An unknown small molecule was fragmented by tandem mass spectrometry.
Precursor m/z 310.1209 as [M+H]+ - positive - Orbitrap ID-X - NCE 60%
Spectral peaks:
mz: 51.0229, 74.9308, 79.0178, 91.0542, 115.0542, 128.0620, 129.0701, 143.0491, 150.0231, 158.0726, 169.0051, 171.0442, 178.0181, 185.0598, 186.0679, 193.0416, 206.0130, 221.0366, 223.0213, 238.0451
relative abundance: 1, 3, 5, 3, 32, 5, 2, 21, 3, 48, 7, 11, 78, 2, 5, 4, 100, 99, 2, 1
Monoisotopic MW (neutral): 309.1132. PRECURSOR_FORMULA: C16H21ClNO3+. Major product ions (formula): 221.0366 C12H10ClO2+, 206.0130 C11H7ClO2+, 178.0181 C10H7ClO+, 171.0442 C11H7O2+, 143.0491 C10H7O+. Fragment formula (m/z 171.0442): C11H7O2+. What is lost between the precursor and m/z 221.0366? C4H11NO. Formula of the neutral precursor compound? C16H20ClNO3. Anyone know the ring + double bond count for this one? 7. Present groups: alcohol, methoxy, secondary amine, benzene ring, furan, aryl chloride. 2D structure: CCC(CO)NCc1ccc(-c2ccc(OC)c(Cl)c2)o1.
